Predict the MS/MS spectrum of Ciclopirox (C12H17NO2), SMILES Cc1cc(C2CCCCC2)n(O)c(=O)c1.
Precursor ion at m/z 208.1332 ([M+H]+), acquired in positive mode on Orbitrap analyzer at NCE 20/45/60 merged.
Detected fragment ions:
208.133 999 C12H18NO2+
53.038 141 C4H5+
136.076 139 C8H10NO+
55.054 115 C4H7+
94.065 70 C6H8N+
81.070 67 C6H9+
162.091 55 C10H12NO+
80.049 51 C5H6N+
123.068 46 C7H9NO+
79.054 42
91.054 26
147.068 22 C9H9NO+
82.065 22 C5H8N+
137.083 21 C8H11NO+
